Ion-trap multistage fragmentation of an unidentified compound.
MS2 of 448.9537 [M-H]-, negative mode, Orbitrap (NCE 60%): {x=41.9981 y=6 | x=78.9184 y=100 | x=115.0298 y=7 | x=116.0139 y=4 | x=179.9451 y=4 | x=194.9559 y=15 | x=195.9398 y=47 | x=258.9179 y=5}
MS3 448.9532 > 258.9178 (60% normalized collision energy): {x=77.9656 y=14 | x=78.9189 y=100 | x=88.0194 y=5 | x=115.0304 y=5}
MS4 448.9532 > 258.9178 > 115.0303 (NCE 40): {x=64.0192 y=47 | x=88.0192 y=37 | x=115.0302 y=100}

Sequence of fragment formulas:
C14H9BrF3N4O3S- -(C7H5F3N2O)-> C7H4BrN2O2S-
1. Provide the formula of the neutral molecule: C14H10BrF3N4O3S
2. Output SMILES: N#Cc1cc(Br)cc(S(=O)(=O)NC(=O)Cc2ccn(CC(F)(F)F)n2)c1
